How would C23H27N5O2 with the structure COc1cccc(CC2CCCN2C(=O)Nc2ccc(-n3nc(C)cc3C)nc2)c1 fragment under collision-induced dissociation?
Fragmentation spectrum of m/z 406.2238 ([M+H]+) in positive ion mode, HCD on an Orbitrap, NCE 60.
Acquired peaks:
70.0648 : 72, 137.0341 : 58, 171.0550 : 70, 172.0628 : 341, 174.0658 : 139, 183.0427 : 28, 198.0652 : 27, 215.0925 : 999
